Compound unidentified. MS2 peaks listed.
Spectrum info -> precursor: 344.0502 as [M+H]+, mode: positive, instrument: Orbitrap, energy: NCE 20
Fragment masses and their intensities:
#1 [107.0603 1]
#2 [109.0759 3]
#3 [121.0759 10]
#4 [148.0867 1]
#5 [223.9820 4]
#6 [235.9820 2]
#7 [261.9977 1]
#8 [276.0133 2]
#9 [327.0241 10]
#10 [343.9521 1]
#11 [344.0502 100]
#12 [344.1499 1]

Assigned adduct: [M+H]+. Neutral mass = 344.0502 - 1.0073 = 343.0429 Da.
The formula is C15H14BrN5 (-1.0 ppm, RDBE 11).
Sub-formulas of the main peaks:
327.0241 C15H12BrN4+, loss of ammonia (H3N)
223.9820 C8H7BrN3+, loss of C7H8N2
121.0759 C7H9N2+, loss of C8H6BrN3
Q: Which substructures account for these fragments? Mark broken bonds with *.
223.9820 *N(*)c1ncnc2ccc(Br)cc12
121.0759 *CC(C*)Cn1ccnc1
Solution: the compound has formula C15H14BrN5 and SMILES Brc1ccc2ncnc(N3CC(Cn4ccnc4)C3)c2c1.
